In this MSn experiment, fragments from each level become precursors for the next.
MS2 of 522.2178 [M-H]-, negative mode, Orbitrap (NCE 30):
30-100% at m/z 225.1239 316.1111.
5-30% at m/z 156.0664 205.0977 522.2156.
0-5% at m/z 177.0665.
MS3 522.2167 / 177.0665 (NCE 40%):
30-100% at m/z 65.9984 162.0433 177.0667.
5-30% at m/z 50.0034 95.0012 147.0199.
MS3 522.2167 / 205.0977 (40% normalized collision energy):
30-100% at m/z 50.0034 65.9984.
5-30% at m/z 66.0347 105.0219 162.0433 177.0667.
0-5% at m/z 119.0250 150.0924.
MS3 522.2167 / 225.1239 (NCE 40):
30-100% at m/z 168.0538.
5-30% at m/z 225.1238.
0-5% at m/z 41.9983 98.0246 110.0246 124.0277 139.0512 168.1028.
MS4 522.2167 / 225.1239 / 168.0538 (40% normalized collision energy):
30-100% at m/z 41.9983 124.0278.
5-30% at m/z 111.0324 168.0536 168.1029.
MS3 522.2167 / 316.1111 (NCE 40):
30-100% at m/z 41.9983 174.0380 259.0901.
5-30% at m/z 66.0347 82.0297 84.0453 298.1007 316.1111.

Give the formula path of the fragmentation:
C27H32N5O4S-, minus C18H23N3O2S gives C9H9N2O2-
C27H32N5O4S-, minus C16H19N3O2S gives C11H13N2O2-
C27H32N5O4S-, minus C16H15N3OS gives C11H17N2O3-, minus C4H9 gives C7H8N2O3-
C27H32N5O4S-, minus C11H14N2O2 gives C16H18N3O2S-
Question: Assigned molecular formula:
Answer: C27H33N5O4S
Question: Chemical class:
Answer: Amino acids, peptides, and analogues
Question: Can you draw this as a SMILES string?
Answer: Cc1ncsc1-c1ccc(CNC(=O)C2CC(O)CN2C(=O)C(NC(=O)C2(C#N)CC2)C(C)(C)C)cc1
